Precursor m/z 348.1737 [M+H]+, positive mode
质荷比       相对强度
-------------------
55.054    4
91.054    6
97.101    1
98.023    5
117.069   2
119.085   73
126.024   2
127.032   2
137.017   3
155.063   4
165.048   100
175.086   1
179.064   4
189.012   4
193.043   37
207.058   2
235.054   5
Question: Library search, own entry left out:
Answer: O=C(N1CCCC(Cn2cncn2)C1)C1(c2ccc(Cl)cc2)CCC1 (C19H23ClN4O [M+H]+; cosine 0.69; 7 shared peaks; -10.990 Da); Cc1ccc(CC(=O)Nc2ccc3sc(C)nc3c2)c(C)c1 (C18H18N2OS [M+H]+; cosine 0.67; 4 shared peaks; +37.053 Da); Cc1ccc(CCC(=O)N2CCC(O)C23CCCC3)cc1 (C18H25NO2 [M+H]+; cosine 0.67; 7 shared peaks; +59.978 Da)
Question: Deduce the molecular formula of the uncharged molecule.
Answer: C18H25N3O2S
Question: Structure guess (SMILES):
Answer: CCN1C(=O)C(CC(=O)NC2CCCCCC2)Sc2ncccc21
Question: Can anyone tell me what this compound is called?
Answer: N-CYCLOHEPTYL-2-{1-ETHYL-2-OXO-1H,2H,3H-PYRIDO[2,3-B][1,4]THIAZIN-3-YL}ACETAMIDE
Question: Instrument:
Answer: Orbitrap ID-X
Question: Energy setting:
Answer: 60% (normalized)
